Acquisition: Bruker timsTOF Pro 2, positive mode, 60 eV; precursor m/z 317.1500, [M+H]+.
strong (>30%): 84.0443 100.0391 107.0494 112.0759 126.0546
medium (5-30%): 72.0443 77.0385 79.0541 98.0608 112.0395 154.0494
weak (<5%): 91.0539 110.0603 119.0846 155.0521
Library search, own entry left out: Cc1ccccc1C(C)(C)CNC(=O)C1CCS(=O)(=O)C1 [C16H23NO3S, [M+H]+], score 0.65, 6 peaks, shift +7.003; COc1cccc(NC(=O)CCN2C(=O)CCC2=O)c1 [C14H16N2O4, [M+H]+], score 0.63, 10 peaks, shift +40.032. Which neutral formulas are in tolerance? C9H22ClFN6O3 (+0.4 ppm), C17H20N2O4 (+1.3 ppm), C14H24ClF3O2 (+3.3 ppm); 46 CHNOPSFCl formulas within 10 ppm. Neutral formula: C17H20N2O4. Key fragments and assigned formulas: 112.0759 C6H10NO+; 107.0494 C7H7O+; 84.0443 C4H6NO+. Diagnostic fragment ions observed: 91.0539 = benzyl/tropylium, 77.0385 = phenyl. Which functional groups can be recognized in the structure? amide; imide; benzene ring. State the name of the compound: 1-[3-(2-methyl-2,3,4,5-tetrahydro-1,4-benzoxazepin-4-yl)-3-oxopropyl]pyrrolidine-2,5-dione. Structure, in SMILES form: CC1CN(C(=O)CCN2C(=O)CCC2=O)Cc2ccccc2O1.
